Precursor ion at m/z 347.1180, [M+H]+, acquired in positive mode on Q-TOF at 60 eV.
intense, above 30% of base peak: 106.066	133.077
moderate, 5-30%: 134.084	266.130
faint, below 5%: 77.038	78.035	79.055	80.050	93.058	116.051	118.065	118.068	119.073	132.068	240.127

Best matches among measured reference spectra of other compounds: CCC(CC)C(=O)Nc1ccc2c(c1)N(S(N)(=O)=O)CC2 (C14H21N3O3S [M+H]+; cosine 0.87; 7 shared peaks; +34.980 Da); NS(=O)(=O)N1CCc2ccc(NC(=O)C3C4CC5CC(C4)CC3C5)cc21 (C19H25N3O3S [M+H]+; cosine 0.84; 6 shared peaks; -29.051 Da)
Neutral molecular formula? C16H18N4O3S
Can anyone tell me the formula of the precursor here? C16H19N4O3S+
What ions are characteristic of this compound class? 77.038 = phenyl
RDB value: 10
Which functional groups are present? amide, aniline nitrogen, sulfonamide, benzene ring, pyridine
Structure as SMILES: NS(=O)(=O)N1CCc2ccc(NC(=O)CCc3ccncc3)cc21
